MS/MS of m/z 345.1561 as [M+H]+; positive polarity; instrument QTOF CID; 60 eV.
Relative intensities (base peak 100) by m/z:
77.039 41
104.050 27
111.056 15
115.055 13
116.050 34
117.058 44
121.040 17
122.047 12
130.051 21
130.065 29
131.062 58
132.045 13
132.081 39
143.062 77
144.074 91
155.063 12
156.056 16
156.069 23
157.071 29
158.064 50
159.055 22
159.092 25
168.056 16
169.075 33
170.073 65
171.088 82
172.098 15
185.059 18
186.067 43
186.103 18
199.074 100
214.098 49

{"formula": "C17H20N4O4", "groups": "carboxylic acid, urea, benzene ring, morpholine, pyrazole", "smiles": "CCc1c(NC(=O)N2CCOC(C(=O)O)C2)cnn1-c1ccccc1", "name": "4-[(5-ethyl-1-phenyl-1H-pyrazol-4-yl)carbamoyl]morpholine-2-carboxylic acid"}
